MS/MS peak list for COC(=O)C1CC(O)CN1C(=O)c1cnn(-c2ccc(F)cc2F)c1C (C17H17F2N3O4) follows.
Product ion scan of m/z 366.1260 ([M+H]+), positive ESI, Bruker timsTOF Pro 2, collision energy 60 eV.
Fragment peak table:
154.0464:100 | 221.0522:77 | 152.0311:33 | 166.0464:25 | 193.0577:18 | 173.0515:17 | 178.0345:16 | 169.0580:15
146.0401:14 | 127.0358:13 | 113.0197:12
Collision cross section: 183.2
